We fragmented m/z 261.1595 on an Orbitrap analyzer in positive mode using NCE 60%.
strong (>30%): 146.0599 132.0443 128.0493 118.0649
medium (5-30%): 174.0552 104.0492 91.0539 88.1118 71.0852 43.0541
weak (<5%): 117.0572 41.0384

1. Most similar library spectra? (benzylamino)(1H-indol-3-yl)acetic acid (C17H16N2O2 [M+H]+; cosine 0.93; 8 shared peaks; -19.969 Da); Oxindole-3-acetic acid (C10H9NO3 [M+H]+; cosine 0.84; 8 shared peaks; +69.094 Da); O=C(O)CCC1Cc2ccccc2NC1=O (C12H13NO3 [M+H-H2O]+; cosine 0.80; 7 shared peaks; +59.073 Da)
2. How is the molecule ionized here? [M+H]+
3. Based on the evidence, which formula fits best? C15H20N2O2
4. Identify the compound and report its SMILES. CC(C)CCNC(C(=O)O)c1c[nH]c2ccccc12
